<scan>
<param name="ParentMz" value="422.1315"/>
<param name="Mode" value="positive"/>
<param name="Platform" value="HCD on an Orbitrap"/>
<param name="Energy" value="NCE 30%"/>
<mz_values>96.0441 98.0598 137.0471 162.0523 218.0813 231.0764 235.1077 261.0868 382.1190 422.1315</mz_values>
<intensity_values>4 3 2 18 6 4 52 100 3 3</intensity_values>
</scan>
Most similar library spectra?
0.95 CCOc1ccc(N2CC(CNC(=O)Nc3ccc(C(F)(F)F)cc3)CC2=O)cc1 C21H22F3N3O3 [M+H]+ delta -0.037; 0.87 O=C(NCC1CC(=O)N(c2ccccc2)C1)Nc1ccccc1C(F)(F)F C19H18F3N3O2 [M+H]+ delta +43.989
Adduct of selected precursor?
[M+H]+
Elemental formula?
C20H18F3N3O4
Top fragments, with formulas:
261.0868 C13H13N2O4+, 235.1077 C12H15N2O3+, 162.0523 C7H7F3N+
Suggested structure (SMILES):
O=C(NCC1CC(=O)N(c2ccc3c(c2)OCO3)C1)Nc1cccc(C(F)(F)F)c1
